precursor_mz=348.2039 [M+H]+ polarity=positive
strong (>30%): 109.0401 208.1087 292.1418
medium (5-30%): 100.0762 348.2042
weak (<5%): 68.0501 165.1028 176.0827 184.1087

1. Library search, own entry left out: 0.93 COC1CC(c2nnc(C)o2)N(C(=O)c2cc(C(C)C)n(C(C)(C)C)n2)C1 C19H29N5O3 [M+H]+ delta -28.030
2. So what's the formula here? C17H25N5O3
3. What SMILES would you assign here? COC1CC(c2nc(C)no2)N(C(=O)c2cc(C)n(C(C)(C)C)n2)C1
4. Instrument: Bruker timsTOF Pro 2
5. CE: stepped 20/40/60 eV
6. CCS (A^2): 183.8
